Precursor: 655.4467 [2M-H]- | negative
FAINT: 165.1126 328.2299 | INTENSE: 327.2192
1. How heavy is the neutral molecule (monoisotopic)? 328.2263
2. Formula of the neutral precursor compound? C19H28N4O
3. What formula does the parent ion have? C38H55N8O2-
4. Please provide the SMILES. Cc1nc(C2CCCN(C(=O)C3C4CC5CC(C4)CC3C5)C2)n[nH]1
5. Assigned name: 1-(adamantane-2-carbonyl)-3-(5-methyl-1H-1,2,4-triazol-3-yl)piperidine
6. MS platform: Bruker timsTOF Pro 2
7. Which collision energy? 40 eV
8. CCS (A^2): 257.2
